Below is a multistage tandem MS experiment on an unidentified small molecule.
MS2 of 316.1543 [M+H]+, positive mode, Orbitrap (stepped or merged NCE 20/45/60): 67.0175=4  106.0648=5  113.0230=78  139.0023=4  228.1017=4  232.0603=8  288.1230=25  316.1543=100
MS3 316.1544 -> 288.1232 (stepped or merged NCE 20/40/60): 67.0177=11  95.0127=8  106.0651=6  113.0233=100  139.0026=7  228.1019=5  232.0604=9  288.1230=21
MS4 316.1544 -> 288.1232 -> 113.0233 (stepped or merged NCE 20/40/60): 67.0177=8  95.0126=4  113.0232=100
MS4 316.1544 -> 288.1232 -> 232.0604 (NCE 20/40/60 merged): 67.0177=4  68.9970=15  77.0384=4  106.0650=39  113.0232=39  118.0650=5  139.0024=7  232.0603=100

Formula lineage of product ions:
C18H22NO4+ -(C2H4)-> C16H18NO4+ -(C11H13NO)-> C5H5O3+
C18H22NO4+ -(C2H4)-> C16H18NO4+ -(C4H8)-> C12H10NO4+
Formula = C18H21NO4
Smiles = CCCCc1ccc(NC(=O)c2cc(=O)c(OCC)co2)cc1
